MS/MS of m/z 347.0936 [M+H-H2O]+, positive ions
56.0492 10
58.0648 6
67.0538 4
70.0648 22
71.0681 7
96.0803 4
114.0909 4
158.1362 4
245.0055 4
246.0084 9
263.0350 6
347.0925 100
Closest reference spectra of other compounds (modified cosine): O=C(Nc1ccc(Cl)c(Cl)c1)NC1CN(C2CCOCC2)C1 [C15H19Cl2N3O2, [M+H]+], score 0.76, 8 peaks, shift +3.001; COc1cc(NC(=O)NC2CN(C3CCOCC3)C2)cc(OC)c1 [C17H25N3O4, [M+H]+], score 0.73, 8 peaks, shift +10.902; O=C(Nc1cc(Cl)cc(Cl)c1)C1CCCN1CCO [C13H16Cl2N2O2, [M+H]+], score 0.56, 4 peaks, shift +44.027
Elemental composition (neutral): C21H17ClN2O2
double_bond_equivalents: 14
Putative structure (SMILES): O=C(c1ccc(=O)n(Cc2ccccc2Cl)c1)N1CCc2ccccc21
Instrument: Orbitrap ID-X
Which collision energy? merged NCE 20/45/60
